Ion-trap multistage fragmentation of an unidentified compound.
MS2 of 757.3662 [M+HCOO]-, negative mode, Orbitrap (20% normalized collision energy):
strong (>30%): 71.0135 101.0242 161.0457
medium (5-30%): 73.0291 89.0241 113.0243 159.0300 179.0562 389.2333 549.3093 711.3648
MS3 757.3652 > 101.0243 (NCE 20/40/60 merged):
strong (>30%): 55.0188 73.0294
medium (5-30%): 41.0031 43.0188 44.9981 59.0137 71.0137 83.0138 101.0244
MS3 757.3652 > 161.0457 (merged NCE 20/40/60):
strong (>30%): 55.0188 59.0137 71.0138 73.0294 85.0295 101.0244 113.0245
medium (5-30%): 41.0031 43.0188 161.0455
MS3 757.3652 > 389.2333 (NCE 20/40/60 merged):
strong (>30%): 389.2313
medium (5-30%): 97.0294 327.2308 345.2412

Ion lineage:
C37H57O16- -(C33H52O13)-> C4H5O3-
C37H57O16- -(C31H48O11)-> C6H9O5-
C37H57O16- -(C14H24O11)-> C23H33O5-
formula: C36H56O14
smiles: COC1C(O)C(C)OC(OC2C(CO)OC(OC3CC(O)C4(C)C(CCC5C4CCC4(C)C(C6=CC(=O)OC6)CCC54O)C3)C(O)C2O)C1O
